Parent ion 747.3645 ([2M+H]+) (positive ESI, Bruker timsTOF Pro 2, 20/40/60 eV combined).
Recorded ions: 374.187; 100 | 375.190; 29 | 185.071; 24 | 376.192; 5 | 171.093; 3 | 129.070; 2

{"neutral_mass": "373.1790", "formula": "C23H23N3O2", "smiles": "Cn1cc(-c2ccc(C(=O)N3CCOC4(CCc5ccccc54)C3)cc2)cn1"}
